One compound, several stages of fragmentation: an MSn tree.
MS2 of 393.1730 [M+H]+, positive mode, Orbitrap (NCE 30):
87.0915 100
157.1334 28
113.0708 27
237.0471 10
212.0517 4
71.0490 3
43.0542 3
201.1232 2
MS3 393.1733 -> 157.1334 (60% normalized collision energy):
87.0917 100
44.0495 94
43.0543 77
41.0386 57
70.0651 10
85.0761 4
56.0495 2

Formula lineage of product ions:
C19H23F2N4O3+ -(C11H6F2N2O2)-> C8H17N2O+
{"formula": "C19H22F2N4O3", "smiles": "CC(C)C(=O)N1CCN(C(=O)NCc2cc(-c3ccc(F)cc3F)on2)CC1"}
